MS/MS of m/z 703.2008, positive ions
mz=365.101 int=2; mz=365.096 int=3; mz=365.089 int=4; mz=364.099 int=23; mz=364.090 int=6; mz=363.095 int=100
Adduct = [2M+Na]+
Neutral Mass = 340.1046
Formula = C19H17FN2OS
Instrument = Bruker timsTOF Pro 2
Collision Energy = stepped 20/40/60 eV
Ccs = 248.7
